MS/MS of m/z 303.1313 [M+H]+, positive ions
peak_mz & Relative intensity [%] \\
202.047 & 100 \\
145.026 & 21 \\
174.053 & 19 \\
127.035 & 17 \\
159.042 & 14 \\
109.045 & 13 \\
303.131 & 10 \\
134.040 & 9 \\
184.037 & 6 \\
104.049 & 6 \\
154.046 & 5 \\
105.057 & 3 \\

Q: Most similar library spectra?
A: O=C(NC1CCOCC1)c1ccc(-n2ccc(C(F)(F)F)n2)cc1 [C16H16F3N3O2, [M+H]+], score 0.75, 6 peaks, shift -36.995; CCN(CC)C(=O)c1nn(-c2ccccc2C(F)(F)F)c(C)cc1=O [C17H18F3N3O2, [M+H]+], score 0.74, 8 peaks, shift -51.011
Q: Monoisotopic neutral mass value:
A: 302.1242
Q: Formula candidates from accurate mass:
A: C12H14N8O2 (+0.2 ppm), C14H17F3N2O2 (-0.6 ppm), C10H24FN2O3PS (+3.6 ppm); 20 CHNOPSFCl formulas within 5 ppm
Q: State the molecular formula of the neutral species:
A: C14H17F3N2O2
Q: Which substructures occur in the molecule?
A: amide, aniline nitrogen, benzene ring, trifluoromethyl
Q: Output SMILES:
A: CNc1ccc(C(F)(F)F)cc1C(=O)NC1(C)CCOC1
Q: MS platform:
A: Orbitrap ID-X, MSn scans merged into one pseudo-MS2
Q: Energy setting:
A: stepped or merged NCE 20/30/40/60
